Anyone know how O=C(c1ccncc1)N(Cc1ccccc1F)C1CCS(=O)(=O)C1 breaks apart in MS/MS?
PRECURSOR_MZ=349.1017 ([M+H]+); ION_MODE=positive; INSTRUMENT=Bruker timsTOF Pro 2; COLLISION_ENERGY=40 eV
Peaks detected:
78.035 (0.059)  79.042 (0.138)  80.050 (0.273)  83.030 (0.036)  93.058 (0.157)
94.066 (0.228)  105.046 (0.086)  106.030 (0.158)  107.037 (0.068)  109.046 (1.000)
124.056 (0.041)  135.056 (0.034)  147.056 (0.084)  147.092 (0.049)  148.064 (0.255)
175.088 (0.150)  188.087 (0.024)  229.115 (0.201)  231.094 (0.273)  349.103 (0.129)
